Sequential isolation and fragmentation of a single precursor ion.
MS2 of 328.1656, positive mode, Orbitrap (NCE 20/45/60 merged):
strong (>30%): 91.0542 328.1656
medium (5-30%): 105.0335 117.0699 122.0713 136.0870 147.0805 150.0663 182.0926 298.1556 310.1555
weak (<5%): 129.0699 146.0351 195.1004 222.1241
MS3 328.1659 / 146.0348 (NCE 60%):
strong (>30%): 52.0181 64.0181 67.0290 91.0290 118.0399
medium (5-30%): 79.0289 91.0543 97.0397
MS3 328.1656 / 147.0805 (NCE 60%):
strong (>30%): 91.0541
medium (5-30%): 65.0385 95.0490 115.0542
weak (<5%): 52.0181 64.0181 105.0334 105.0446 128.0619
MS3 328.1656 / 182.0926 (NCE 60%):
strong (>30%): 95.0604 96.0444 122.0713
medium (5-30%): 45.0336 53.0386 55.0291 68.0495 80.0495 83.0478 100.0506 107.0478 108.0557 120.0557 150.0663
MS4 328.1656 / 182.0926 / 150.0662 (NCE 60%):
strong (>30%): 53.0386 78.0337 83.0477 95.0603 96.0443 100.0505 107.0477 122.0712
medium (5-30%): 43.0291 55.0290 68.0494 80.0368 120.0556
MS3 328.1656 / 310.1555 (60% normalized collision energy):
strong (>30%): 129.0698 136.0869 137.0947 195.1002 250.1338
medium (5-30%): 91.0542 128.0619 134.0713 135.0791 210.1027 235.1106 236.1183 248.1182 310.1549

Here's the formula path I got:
C18H22N3O3+, minus C11H18O2 gives C7H4N3O+
C18H22N3O3+, minus C8H11N3O2 gives C10H11O+
C18H22N3O3+, minus C10H10O gives C8H12N3O2+, minus CH4O gives C7H8N3O+
C18H22N3O3+, minus H2O gives C18H20N3O2+
ADDUCT: [M+H]+
FORMULA: C18H21N3O3
SMILES: COC(=O)C1CCc2nnc(C3OCCC3c3ccccc3)n2C1
